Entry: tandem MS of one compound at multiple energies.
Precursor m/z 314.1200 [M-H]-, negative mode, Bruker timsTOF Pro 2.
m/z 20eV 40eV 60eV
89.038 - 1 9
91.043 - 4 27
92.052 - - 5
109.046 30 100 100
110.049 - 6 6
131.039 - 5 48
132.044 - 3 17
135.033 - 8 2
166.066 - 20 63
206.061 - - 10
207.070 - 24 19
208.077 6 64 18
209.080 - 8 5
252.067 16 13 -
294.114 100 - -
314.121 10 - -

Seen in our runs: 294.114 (C18H16NO3-) tops the low-energy scan, 109.046 (C7H6F-) tops the high-energy scan.
Give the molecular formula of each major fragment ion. 294.114 C18H16NO3-, 252.067 C15H10NO3-, 208.077 C14H10NO-, 206.061 C14H8NO-, 109.046 C7H6F-
Which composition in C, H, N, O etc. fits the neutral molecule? C18H18FNO3
What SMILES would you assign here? O(C(=O)c1ccc(NC(=O)Cc2ccccc2F)cc1)C(C)C
